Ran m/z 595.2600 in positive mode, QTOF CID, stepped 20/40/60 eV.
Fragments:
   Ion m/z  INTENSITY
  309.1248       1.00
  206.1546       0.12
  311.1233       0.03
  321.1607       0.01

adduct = [2M+Na]+
formula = C13H22N2O3S
fragments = 206.1546 C13H20NO+
smiles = NS(=O)(=O)CC1CCCN1C(=O)C1C2CCCCC21
